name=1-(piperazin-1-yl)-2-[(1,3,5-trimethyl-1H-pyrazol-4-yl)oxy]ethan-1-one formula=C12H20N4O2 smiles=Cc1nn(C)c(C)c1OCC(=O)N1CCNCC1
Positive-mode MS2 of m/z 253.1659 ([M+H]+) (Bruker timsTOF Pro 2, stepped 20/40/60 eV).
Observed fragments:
peak_mz:
85.0769 98.0609 109.0768 123.0927 125.0719 139.0879 184.1457 253.1669
Rel. Int.:
74 644 73 163 600 78 76 1000
CCS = 160.8
